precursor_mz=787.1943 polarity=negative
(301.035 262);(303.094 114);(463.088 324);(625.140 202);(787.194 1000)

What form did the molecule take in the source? [M-H]-. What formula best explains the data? C33H40O22. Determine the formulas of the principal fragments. 625.140 C27H29O17-, 463.088 C21H19O12-, 301.035 C15H9O7-. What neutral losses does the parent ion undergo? C6H10O5 (an anhydrohexose) to 625.140. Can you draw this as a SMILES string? O=c1c(OC2OC(CO)C(O)C(O)C2O)c(-c2ccc(O)c(O)c2)oc2cc(OC3OC(COC4OC(CO)C(O)C(O)C4O)C(O)C(O)C3O)cc(O)c12. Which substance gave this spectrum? Quercetin 3-O-beta-D-glucose-7-O-beta-D-gentiobioside. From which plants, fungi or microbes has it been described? Gleditsia triacanthos. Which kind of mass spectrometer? Orbitrap ID-X. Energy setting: 20% (normalized).
